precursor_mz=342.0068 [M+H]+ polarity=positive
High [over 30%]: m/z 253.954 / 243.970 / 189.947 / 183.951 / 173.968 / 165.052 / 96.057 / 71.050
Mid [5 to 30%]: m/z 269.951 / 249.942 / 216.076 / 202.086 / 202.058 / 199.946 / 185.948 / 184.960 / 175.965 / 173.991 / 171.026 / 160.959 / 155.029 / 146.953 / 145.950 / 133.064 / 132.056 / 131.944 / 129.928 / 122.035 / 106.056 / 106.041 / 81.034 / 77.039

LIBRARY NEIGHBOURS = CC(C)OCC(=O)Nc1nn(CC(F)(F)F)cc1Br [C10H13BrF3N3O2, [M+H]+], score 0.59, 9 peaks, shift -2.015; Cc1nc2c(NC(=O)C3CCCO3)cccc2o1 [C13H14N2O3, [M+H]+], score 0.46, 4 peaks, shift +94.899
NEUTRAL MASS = 340.9987
FORMULA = C10H11BrF3N3O2
SMILES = O=C(Nc1nn(CC(F)(F)F)cc1Br)C1CCCO1
INSTRUMENT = Bruker timsTOF Pro 2
COLLISION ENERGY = 60 eV
CCS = 159.8
